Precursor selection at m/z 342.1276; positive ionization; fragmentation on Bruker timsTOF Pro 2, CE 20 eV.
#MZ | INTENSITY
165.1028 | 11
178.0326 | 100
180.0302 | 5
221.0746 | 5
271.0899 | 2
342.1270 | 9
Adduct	[M+H]+
Formula	C18H19N3O2S
Smiles	Cc1oc(-c2ccsc2)nc1CN(C)CC(=O)Nc1ccccc1
